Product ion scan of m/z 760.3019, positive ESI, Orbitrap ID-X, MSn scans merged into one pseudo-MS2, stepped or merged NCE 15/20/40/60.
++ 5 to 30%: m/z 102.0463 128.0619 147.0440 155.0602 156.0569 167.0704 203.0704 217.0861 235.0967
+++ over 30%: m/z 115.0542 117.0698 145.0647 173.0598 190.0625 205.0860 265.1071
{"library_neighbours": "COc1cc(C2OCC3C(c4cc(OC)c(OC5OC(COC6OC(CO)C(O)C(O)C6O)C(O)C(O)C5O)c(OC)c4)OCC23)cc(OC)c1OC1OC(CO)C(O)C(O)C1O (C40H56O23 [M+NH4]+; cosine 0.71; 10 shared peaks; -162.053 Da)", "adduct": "[M+NH4]+", "formula": "C34H46O18", "class": "Lignans, neolignans and related compounds > Lignan glycosides", "np_class": "Shikimates and Phenylpropanoids > Lignans", "smiles": "COc1cc(C2OCC3C(c4cc(OC)c(OC5OC(CO)C(O)C(O)C5O)c(OC)c4)OCC23)cc(OC)c1OC1OC(CO)C(O)C(O)C1O", "name": "Liriodendrin", "reported_from": "Eleutherococcus senticosus, Viscum album, Kalopanax septemlobus, Sargentodoxa cuneata, among others"}
